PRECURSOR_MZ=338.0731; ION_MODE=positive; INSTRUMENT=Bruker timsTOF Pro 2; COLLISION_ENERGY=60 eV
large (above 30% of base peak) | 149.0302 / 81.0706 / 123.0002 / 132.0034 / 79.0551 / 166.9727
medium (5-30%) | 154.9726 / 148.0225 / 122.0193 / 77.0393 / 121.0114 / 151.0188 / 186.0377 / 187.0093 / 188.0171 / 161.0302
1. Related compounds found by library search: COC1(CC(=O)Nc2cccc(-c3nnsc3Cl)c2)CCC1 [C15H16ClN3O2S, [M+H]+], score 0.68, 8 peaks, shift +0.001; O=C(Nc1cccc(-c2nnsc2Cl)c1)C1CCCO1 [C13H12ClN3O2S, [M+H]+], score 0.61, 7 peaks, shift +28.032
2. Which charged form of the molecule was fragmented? [M+H]+
3. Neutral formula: C15H16ClN3O2S
4. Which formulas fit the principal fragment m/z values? 81.0706 C6H9+, 79.0551 C6H7+, 77.0393 C6H5+
5. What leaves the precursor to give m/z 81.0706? C9H8ClN3O2S
6. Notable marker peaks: 77.0393 = phenyl
7. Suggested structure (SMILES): CCC1CCC(C(=O)Nc2cccc(-c3nnsc3Cl)c2)O1
8. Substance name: N-[3-(5-chloro-1,2,3-thiadiazol-4-yl)phenyl]-5-ethyloxolane-2-carboxamide
